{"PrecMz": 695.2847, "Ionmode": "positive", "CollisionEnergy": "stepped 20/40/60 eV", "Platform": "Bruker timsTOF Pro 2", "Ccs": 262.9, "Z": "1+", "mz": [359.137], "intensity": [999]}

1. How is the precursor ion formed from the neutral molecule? [2M+Na]+
2. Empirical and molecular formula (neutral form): C20H20N2O3
3. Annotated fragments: 359.137 C20H20N2NaO3+
